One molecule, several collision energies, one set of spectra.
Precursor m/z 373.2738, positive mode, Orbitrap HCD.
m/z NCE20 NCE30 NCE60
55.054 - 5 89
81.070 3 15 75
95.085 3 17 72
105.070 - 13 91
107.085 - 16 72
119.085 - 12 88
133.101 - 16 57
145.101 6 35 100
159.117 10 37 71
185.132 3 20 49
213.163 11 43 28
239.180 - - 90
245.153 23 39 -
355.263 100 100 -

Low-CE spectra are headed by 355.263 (C24H35O2+); high-CE spectra are headed by 145.101 (C11H13+).
1. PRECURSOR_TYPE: [M+H-2H2O]+
2. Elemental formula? C24H40O5
3. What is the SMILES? CC(CCC(=O)O)C1CCC2C3C(O)CC4CC(O)CCC4(C)C3CC(O)C12C
4. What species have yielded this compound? Homo sapiens, Caenorhabditis elegans
